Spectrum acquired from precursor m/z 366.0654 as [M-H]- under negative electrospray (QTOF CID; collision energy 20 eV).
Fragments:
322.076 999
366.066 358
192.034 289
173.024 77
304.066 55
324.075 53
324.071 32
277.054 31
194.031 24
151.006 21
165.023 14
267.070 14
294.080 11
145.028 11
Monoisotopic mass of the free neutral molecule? 367.0724. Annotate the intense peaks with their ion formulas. 322.076 C18H13ClN3O-, 192.034 C9H7ClN3-, 173.024 C10H5O3-. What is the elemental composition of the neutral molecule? C19H14ClN3O3. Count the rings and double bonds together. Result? 14. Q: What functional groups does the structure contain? lactone, amide, benzene ring, pyrazole, aryl chloride. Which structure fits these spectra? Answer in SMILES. O=C1OC(C(=O)Nc2cc(Cl)ccc2-n2cccn2)Cc2ccccc21.
